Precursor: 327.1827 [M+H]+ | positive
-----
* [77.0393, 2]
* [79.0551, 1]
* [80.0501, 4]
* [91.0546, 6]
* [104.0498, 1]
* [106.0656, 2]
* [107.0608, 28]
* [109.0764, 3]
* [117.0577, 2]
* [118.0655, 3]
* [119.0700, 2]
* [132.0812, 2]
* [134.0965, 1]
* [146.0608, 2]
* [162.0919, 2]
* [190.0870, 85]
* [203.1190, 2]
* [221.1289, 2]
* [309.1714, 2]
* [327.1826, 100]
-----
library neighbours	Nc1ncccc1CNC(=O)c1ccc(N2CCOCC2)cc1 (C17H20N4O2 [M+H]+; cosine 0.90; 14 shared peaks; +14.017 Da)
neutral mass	326.1743
candidate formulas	C12H28Cl2N6 (+0.5 ppm), C18H22N4O2 (+3.5 ppm), C14H27FO7 (+4.1 ppm); 31 CHNOPSFCl formulas within 10 ppm
formula	C18H22N4O2
fragments	190.0870 C11H12NO2+; 107.0608 C6H7N2+; 80.0501 C5H6N+
groups	amide; aniline nitrogen; benzene ring; pyridine; morpholine
smiles	CN(Cc1ccc(N)nc1)C(=O)c1ccc(N2CCOCC2)cc1
instrument	Bruker timsTOF Pro 2
collision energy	20/40/60 eV combined
ccs	192.8
